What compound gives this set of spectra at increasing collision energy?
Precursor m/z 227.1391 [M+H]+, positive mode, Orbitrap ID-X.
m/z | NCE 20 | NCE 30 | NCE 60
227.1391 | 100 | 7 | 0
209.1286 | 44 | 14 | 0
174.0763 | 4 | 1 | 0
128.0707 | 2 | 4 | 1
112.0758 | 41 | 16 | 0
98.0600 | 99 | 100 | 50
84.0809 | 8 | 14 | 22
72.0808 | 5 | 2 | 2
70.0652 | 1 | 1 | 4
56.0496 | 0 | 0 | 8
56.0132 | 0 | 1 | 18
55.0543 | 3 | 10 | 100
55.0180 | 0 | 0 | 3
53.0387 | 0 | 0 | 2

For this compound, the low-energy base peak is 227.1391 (C11H19N2O3+) and the high-energy base peak is 55.0543 (C4H7+).
{"fragments": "209.1286 C11H17N2O2+, 112.0758 C6H10NO+, 98.0600 C5H8NO+, 84.0809 C5H10N+, 56.0132 C2H2NO+, 55.0543 C4H7+", "formula": "C11H18N2O3", "smiles": "O=C(O)C1CCCN(C(=O)N2CCCC2)C1"}
